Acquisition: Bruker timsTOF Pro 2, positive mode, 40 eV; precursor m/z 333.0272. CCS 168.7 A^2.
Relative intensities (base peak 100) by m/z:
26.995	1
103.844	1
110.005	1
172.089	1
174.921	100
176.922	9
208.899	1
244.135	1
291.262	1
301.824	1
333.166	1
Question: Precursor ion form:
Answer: [M+H]+
Question: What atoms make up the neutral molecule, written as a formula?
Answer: C12H17BrN2O2S
Question: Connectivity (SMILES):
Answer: O=C(NCc1cc(Br)cs1)NC1CCC(O)CC1
